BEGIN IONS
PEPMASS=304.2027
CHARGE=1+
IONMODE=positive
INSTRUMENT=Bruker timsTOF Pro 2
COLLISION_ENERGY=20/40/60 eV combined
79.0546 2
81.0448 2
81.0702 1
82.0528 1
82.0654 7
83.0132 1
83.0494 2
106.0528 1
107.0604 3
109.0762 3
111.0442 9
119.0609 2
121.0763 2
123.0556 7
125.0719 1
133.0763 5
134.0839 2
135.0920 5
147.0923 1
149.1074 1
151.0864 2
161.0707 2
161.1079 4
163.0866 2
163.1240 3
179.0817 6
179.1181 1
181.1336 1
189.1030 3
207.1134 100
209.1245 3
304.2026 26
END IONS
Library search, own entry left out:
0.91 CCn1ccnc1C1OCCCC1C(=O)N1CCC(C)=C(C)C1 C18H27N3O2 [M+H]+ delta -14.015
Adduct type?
[M+H]+
What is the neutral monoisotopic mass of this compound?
303.1947
Formula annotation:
C17H25N3O2
Annotate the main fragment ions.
207.1134 C11H15N2O2+; 179.0817 C9H11N2O2+; 161.1079 C10H13N2+; 135.0920 C8H11N2+; 133.0763 C8H9N2+; 123.0556 C6H7N2O+; 111.0442 C6H7O2+; 82.0654 C5H8N+
Neutral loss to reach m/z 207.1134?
C6H11N
Degrees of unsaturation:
7
Proposed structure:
CCn1ccnc1C1OCCCC1C(=O)N1CC=C(C)CC1
Compound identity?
1-[(2R,3R)-2-(1-ethyl-1H-imidazol-2-yl)oxane-3-carbonyl]-4-methyl-1,2,3,6-tetrahydropyridine
